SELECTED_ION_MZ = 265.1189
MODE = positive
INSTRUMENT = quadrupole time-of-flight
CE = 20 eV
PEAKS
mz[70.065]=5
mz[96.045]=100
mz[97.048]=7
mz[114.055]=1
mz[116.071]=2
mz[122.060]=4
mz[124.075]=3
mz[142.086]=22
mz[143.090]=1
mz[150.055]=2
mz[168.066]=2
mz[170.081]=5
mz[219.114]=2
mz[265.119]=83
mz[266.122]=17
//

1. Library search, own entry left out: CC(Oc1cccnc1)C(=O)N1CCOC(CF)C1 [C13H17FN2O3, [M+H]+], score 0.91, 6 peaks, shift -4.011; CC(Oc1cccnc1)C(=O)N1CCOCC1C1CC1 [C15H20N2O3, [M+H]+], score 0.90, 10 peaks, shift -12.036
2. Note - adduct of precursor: [M+H]+
3. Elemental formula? C13H16N2O4
4. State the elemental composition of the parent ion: C13H17N2O4+
5. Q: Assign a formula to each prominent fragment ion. 142.086 C7H12NO2+; 96.045 C5H6NO+; 70.065 C4H8N+
6. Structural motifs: carboxylic acid, amide, pyridine, pyrrolidine
7. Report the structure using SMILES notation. CC(Oc1cccnc1)C(=O)N1CCCC1C(=O)O
